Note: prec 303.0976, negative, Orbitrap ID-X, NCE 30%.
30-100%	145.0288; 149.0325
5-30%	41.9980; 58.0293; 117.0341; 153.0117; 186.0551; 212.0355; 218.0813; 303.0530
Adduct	[M-H]-
Formula	C15H16N2O5
Precursor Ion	C15H15N2O5-
